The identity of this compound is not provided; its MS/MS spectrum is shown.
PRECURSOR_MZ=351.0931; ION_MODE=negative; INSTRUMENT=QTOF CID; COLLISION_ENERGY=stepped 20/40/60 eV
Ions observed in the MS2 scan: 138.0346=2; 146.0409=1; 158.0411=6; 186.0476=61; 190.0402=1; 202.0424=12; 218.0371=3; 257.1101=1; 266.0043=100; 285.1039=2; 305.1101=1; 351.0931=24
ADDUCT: [M-H]-
FORMULA: C15H17FN4O3S
GROUPS: amide; benzene ring; piperidine; aryl fluoride
SMILES: O=C(CS(=O)(=O)c1nnc(-c2ccccc2F)[nH]1)N1CCCCC1
NAME: 2-{[5-(2-fluorophenyl)-4H-1,2,4-triazol-3-yl]sulfonyl}-1-(piperidin-1-yl)ethan-1-one
